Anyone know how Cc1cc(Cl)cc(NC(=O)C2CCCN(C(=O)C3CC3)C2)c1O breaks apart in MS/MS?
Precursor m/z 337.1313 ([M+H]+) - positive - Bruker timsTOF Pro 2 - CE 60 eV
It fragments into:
mz,intensity,formula
69.0341,63,C4H5O+
69.0705,59,C5H9+
84.0813,999,C5H10N+
112.0765,492,C6H10NO+
181.0287,22,
222.0682,53,C12H13ClNO+
Collision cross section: 181.7
